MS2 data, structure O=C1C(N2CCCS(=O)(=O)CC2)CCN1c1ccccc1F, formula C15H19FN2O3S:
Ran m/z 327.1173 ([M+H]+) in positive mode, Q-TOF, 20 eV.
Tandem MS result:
tall (>30%): m/z 124.0560 [C7H7FN+], 176.0745 [C7H14NO2S+], 327.1177 [C15H20FN2O3S+]
medium (5-30%): m/z 178.0717
Collision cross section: 172.4
